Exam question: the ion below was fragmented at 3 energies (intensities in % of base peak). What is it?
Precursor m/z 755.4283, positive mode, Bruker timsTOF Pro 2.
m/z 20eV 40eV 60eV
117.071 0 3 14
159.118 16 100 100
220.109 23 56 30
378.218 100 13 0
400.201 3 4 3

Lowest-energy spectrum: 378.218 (C23H28N3O2+) on top. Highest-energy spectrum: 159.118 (C12H15+) on top.
Adduct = [2M+H]+
Fragments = 378.218 C23H28N3O2+; 220.109 C11H14N3O2+; 159.118 C12H15+; 117.071 C9H9+
Formula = C23H27N3O2
Smiles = CC1(C)CCc2ccccc2C1NC(=O)c1cccc(C(=O)N2CCCC2)n1
Name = N-(2,2-dimethyl-1,2,3,4-tetrahydronaphthalen-1-yl)-6-(pyrrolidine-1-carbonyl)pyridine-2-carboxamide
